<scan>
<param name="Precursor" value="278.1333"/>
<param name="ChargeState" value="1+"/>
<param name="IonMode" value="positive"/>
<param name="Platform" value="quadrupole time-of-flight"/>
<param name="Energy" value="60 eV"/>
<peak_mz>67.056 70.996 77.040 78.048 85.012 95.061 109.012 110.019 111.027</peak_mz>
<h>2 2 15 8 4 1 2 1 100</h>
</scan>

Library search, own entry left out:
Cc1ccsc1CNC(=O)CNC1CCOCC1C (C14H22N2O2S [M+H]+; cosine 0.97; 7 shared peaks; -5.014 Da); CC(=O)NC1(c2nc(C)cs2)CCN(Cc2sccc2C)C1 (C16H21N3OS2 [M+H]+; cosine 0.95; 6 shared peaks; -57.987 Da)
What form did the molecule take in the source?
[M+H]+
Neutral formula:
C14H19N3OS
What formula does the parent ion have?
C14H20N3OS+
Peak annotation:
111.027 C6H7S+; 85.012 C4H5S+
Propose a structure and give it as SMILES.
C1(c2nccn2C)OCCC1NCc1sccc1C
